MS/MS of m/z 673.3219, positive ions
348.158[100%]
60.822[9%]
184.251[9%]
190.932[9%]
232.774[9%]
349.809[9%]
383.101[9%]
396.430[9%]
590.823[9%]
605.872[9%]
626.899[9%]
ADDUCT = [2M+Na]+
NEUTRAL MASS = 325.1678
FORMULA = C20H23NO3
INSTRUMENT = Bruker timsTOF Pro 2
COLLISION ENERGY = 20 eV
CCS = 279.7
